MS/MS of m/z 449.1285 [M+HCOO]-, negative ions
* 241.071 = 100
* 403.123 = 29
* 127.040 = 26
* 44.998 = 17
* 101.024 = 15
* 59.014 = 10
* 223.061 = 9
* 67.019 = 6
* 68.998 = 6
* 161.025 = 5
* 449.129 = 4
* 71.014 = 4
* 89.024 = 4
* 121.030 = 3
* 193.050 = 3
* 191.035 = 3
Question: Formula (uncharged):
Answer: C17H24O11
Question: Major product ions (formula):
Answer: 403.123 C17H23O11-, 241.071 C11H13O6-, 127.040 C6H7O3-, 101.024 C4H5O3-, 44.998 CHO2-
Question: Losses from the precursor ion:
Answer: CH2O2 (formic acid from the adduct) to 403.123
Question: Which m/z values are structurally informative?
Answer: 59.014 = acetate or sugar cross-ring ion
Question: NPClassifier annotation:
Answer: Terpenoids; Monoterpenoids
Question: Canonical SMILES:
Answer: C1=CC2C(C(=O)OC)=COC(OC3OC(CO)C(O)C(O)C3O)C2C1(O)CO
Question: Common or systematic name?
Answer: Gardenoside
Question: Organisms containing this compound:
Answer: Gardenia jasminoides, Galium mollugo, Catunaregam nilotica and others
Question: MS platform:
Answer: Orbitrap ID-X
Question: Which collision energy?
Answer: NCE 15/20/60 merged
